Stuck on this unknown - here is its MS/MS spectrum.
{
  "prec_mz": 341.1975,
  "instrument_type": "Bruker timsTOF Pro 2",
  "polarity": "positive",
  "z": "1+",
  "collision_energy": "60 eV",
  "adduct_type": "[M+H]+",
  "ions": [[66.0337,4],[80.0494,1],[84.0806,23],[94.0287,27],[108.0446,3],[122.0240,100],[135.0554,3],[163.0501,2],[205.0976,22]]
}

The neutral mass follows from [M+H]+ as 341.1975 - 1.0073 = 340.1902 Da.
Mass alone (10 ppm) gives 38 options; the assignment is C19H24N4O2, error +0.9 ppm, RDBE 10.
My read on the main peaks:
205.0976 C11H13N2O2+, loss of C8H12N2
122.0240 C6H4NO2+, loss of C13H21N3
94.0287 C5H4NO+, loss of C14H21N3O
84.0806 C5H10N+, loss of C14H15N3O2
66.0337 C4H4N+, loss of C15H21N3O2
Fragment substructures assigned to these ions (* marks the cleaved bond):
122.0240 *Oc1ccc(C(*)=O)cn1
94.0287 *Oc1ccc(*)cn1
84.0806 *CC1CCCN1*
66.0337 *C1CCCN1*
Solution: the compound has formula C19H24N4O2 and SMILES Cc1cnn(CC2CCCN2C(=O)c2ccc(OCC3CC3)nc2)c1.
